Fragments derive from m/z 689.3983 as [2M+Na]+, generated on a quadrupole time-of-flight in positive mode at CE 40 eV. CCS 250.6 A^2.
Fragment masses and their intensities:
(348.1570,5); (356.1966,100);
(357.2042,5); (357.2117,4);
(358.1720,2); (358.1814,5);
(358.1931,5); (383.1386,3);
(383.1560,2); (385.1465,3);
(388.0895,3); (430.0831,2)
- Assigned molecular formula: C18H27N3O3
- Which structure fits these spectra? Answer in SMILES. COC(=O)N1CCCN(C(=O)C(Cc2ccccc2)N(C)C)CC1
- So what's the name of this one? methyl 4-[2-(dimethylamino)-3-phenylpropanoyl]-1,4-diazepane-1-carboxylate
